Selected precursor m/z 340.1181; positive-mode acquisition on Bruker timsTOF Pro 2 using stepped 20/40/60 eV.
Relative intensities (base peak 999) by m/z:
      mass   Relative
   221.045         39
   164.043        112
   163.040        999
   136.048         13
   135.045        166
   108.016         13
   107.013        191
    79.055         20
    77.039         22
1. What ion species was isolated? [M+H]+
2. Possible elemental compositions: C19H17NO5 (+0.4 ppm), C8H21F3N5O2PS (+0.8 ppm), C16H18FNO6 (-2.9 ppm), C9H15F6N5O2 (-6.4 ppm), C17H16F3NO3 (+7.7 ppm); 71 CHNOPSFCl formulas within 10 ppm
3. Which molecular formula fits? C19H17NO5
4. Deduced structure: O=C(OCC(=O)N1CCc2ccccc21)c1ccc2c(c1)OCCO2
